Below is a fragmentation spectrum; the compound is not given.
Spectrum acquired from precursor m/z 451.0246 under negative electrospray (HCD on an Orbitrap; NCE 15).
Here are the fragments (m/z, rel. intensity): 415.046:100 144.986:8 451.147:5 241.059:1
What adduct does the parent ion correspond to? [M+Cl]-. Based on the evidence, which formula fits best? C18H13ClF4N2O3. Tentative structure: CC(O)(COc1ccc(Cl)c(F)c1)C(=O)Nc1ccc(C#N)c(C(F)(F)F)c1. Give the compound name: S-23.
